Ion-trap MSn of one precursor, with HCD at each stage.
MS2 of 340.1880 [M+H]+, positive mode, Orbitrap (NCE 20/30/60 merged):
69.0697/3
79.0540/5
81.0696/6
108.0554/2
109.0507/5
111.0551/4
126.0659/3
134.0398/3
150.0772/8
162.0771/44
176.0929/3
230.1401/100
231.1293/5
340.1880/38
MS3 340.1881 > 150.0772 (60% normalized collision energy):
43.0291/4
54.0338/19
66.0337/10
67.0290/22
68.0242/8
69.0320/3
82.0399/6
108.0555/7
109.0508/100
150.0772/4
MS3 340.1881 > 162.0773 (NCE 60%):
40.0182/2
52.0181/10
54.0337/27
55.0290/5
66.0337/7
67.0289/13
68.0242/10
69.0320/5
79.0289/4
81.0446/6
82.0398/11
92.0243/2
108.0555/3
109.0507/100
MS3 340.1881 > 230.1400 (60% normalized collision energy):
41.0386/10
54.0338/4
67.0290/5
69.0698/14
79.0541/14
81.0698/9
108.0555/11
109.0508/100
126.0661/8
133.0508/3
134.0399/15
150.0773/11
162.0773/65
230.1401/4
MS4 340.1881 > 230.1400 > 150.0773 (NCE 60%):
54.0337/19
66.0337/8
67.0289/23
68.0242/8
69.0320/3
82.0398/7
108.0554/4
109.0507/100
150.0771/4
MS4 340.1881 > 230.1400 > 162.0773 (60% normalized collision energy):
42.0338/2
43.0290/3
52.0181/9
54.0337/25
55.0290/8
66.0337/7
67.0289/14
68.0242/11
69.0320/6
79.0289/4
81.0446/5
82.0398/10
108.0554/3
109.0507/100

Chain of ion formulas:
C17H22N7O+ -(C11H14N2O)-> C6H8N5+
C17H22N7O+ -(C10H14N2O)-> C7H8N5+
C17H22N7O+ -(C5H6N2O)-> C12H16N5+ -(C6H8)-> C6H8N5+
C17H22N7O+ -(C5H6N2O)-> C12H16N5+ -(C5H8)-> C7H8N5+
{"formula": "C17H21N7O", "smiles": "Cc1cc(OCC2CCN(c3cc(C)nc4ncnn34)CC2)ncn1"}
